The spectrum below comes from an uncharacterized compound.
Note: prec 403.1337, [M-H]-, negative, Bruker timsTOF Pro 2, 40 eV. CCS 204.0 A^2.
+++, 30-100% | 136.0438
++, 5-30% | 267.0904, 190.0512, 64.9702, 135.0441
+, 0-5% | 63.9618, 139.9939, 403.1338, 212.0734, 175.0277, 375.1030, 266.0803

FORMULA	C20H24N2O5S
SMILES	O=C(NCc1ccc(C(=O)OC)cc1)c1cccc(S(=O)(=O)N(CC)CC)c1
